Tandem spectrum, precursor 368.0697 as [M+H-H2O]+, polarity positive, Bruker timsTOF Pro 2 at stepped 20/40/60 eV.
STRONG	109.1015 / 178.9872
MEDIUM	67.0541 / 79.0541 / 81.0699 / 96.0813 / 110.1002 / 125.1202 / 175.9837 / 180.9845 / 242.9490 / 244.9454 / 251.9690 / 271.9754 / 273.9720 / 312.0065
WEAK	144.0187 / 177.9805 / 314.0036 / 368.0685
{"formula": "C15H19ClF3NO3S", "precursor_ion": "C15H18ClF3NO2S+", "smiles": "CC(C)C(O)C1(CNS(=O)(=O)c2ccc(Cl)cc2C(F)(F)F)CC1", "name": "4-chloro-N-{[1-(1-hydroxy-2-methylpropyl)cyclopropyl]methyl}-2-(trifluoromethyl)benzene-1-sulfonamide"}
